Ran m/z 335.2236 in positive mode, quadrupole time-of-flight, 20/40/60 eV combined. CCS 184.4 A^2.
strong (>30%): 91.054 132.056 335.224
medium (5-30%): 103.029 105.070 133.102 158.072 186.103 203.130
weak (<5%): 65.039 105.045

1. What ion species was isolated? [M+H]+
2. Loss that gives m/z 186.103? C10H15N
3. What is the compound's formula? C21H26N4
4. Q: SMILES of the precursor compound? CC(NC1CCN(c2ccc(C#N)cn2)CC1)C(C)c1ccccc1
